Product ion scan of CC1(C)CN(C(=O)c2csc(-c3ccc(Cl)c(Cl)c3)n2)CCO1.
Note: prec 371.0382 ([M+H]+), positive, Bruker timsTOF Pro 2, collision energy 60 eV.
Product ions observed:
• 144.962/8
• 183.972/92
• 192.976/41 C9H4ClNS+
• 195.972/11
• 200.933/12
• 227.945/100 C9H4Cl2NS+
• 254.956/16 C10H5Cl2N2S+
• 255.940/55 C10H4Cl2NOS+
Collision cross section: 186.8
